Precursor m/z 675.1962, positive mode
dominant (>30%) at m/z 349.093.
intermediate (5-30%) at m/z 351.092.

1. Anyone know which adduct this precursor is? [2M+Na]+
2. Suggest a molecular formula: C15H19ClN2O4
3. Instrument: Bruker timsTOF Pro 2
4. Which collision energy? 40 eV
5. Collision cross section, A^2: 247.9
